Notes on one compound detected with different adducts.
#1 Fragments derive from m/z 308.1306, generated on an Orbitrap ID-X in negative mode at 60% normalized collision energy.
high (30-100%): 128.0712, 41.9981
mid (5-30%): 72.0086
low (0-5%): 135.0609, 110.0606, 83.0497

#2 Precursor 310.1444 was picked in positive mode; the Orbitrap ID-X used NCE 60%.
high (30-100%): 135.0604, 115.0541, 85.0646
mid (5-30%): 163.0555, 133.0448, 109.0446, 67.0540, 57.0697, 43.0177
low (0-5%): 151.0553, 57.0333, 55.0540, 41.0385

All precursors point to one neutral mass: 309.1379 from 308.1306 as [M-H]-; 309.1371 from 310.1444 as [M+H]+.
1. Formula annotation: C16H20FNO4
2. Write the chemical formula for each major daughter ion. from the [M+H]+ precursor, 135.0604 C9H8F+, 115.0541 C9H7+, 85.0646 C5H9O+, 67.0540 C5H7+, 57.0697 C4H9+
3. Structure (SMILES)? O=C(O)C(CNC(=O)C1CCCCO1)Cc1cccc(F)c1
